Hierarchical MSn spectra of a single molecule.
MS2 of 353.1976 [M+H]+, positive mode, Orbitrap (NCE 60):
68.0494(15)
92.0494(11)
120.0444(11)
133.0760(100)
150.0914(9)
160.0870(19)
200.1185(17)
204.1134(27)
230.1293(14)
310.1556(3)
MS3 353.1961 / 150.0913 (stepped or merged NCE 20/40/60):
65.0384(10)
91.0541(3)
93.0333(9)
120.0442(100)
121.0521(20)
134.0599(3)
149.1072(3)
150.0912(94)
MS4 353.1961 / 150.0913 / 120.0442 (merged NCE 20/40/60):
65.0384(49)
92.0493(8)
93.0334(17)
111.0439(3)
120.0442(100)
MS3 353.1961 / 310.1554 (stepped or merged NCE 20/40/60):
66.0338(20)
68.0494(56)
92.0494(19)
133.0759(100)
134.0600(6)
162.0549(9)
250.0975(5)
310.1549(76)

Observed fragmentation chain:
C20H25N4O2+, minus C11H13N3O gives C9H12NO+, minus C2H6 gives C7H6NO+
C20H25N4O2+, minus C2H5N gives C18H20N3O2+
Based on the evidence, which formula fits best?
C20H24N4O2
Output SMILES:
COc1ccccc1N1CCN(C(=O)c2cc(C)nc(C3CC3)n2)CC1
